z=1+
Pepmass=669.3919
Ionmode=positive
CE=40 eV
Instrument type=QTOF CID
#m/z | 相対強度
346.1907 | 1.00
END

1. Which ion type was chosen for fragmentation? [2M+Na]+
2. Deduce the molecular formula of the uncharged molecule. C17H26FN3O2
